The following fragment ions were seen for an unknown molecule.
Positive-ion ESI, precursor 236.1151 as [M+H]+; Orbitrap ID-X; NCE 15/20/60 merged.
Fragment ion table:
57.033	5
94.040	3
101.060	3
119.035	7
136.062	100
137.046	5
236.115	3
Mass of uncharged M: 235.1069. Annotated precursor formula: C10H14N5O2+. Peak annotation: 136.062 C5H6N5+, 119.035 C5H3N4+, 57.033 C3H5O+. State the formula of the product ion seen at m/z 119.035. C5H3N4+. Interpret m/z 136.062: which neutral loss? C5H8O2. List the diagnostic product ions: 136.062 = protonated adenine. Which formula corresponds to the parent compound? C10H13N5O2. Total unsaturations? 7. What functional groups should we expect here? alcohol, imidazole, pyrimidine. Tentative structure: CC1OC(n2cnc3c(N)ncnc32)CC1O. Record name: 2',5'-Dideoxyadenosine.
